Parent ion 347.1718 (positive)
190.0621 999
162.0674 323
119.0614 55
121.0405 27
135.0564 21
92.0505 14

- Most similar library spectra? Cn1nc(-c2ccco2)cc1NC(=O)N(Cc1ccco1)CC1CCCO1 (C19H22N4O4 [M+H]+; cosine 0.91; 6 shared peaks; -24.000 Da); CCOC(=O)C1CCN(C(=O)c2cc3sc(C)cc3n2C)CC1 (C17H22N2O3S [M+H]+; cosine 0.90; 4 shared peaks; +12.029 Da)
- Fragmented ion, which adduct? [M+H]+
- Top-ranked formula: C17H22N4O4
- Fragment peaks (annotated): 190.0621 C9H8N3O2+; 162.0674 C8H8N3O+; 119.0614 C7H7N2+
- Inferred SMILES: O1CCCC2(C1)CN(C(=O)Nc1cc(-c3ccco3)nn1C)CCO2
- Which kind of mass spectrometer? Bruker timsTOF Pro 2
- Collision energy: 40 eV
- Collision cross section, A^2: 181.3
